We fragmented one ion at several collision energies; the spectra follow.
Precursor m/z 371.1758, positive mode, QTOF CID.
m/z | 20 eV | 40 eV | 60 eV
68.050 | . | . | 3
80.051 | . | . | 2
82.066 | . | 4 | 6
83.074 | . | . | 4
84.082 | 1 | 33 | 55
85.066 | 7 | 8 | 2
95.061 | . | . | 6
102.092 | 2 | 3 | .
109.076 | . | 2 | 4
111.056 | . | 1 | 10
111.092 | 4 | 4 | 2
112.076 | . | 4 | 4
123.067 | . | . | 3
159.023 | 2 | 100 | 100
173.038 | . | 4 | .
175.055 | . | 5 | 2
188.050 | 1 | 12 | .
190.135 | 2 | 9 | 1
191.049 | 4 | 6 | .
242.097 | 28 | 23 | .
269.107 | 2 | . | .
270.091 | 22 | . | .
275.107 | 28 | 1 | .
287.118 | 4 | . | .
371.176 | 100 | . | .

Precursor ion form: [M+H]+. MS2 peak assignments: 275.107 C11H19N2O4S+, 270.091 C11H16N3O3S+, 242.097 C10H16N3O2S+, 84.082 C5H10N+. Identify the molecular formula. C16H26N4O4S. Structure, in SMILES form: Cc1n[nH]c(C)c1S(=O)(=O)N1CCCC(C(=O)NC2CCOCC2)C1.
